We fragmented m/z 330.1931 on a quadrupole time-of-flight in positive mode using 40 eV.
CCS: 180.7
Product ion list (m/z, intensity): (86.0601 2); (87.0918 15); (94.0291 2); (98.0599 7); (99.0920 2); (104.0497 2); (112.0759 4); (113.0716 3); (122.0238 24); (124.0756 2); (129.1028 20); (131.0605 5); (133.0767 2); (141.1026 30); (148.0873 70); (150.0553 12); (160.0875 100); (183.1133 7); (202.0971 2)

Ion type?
[M+H]+
Suggest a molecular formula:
C17H23N5O2
Give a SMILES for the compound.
CC(=O)N1CCN(C(=O)CCNc2nc(C)cc(C)c2C#N)CC1
